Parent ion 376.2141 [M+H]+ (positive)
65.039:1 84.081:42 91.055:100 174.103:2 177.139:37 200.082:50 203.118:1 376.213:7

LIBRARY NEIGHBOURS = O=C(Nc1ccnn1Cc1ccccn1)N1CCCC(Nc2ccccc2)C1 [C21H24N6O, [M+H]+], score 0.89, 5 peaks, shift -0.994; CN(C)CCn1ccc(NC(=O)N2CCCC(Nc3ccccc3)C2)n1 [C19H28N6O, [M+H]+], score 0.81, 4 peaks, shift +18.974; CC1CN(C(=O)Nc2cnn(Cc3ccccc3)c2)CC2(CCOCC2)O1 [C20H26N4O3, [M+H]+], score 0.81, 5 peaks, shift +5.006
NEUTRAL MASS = 375.2059
CANDIDATE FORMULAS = C22H25N5O (+2.4 ppm), C16H32F3NO3S (+3.5 ppm), C22H33NS2 (+3.7 ppm), C12H31F2N7S2 (+4.7 ppm), C15H30N5O4P (+8.7 ppm); 42 CHNOPSFCl formulas within 10 ppm
FORMULA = C22H25N5O
PRECURSOR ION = C22H26N5O+
FRAGMENTS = 200.082 C11H10N3O+, 177.139 C11H17N2+, 91.055 C7H7+, 84.081 C5H10N+
DIAGNOSTIC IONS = 91.055 = benzyl/tropylium; 84.081 = tetrahydropyridinium (piperidine type)
GROUPS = aniline nitrogen, urea, benzene ring, piperidine, pyrazole
SMILES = C1(Nc2ccccc2)CCCN(C(=O)Nc2ccn(Cc3ccccc3)n2)C1
INSTRUMENT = Bruker timsTOF Pro 2
COLLISION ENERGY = 20/40/60 eV combined
CCS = 189.2
